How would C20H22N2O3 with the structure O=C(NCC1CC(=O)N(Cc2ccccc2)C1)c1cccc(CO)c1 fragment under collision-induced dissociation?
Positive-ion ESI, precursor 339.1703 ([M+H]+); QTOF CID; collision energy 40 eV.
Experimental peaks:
[(89.0390, 331)[C7H5+] (91.0546, 902)[C7H7+] (107.0496, 152)[C7H7O+] (135.0447, 999)[C8H7O2+] (166.0786, 100) (179.0859, 79) (195.0812, 77) (209.0964, 270)]
Ion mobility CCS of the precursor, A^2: 179.1
